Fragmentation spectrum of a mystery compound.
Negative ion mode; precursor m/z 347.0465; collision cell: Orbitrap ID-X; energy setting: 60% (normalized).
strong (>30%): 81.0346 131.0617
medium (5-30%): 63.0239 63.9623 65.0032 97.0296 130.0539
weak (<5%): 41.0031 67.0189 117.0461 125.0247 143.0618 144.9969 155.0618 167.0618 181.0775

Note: [M-H]- assumed; M = 347.0465 + 1.0073 = 348.0538 Da.
Against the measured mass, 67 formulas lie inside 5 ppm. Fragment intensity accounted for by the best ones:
C13H10FN6O3P +0.5 ppm, 97%
C11H13FN4O6S -0.6 ppm, 99%
C12H17N2O6PS -2.1 ppm, 100%
C13H17ClN2O5S -2.6 ppm, 97%
C14H12N4O5S +2.7 ppm, 100%
Tie-break: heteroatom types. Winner C14H12N4O5S (+2.7 ppm, RDBE 11); runner-up C12H17N2O6PS needs more element kinds.
Major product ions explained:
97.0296 C5H5O2-, loss of C9H6N4O3S
81.0346 C5H5O-, loss of C9H6N4O4S
65.0032 C4HO-, loss of C10H10N4O4S
63.9623 O2S-, loss of C14H11N4O3
63.0239 C5H3-, loss of C9H8N4O5S
Candidate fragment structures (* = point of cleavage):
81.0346 *c1cc(*)c(C)o1
The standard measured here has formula C14H12N4O5S and structure Cc1oc(C(=O)O)cc1S(=O)(=O)Nc1ccccc1-n1ccnn1.
